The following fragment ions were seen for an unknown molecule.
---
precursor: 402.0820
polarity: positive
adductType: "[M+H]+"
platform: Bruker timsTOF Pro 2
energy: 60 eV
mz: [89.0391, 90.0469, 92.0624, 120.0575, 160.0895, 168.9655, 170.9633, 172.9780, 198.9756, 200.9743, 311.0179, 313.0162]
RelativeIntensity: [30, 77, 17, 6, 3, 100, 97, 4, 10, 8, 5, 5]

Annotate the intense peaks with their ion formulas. 168.9655 C7H6Br+; 90.0469 C7H6+; 89.0391 C7H5+. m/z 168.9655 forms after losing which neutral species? C12H15N3O2. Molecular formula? C19H20BrN3O2. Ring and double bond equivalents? 11. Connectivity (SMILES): COc1ccc(Br)cc1CN(C)Cc1cc(=O)n2cc(C)ccc2n1.
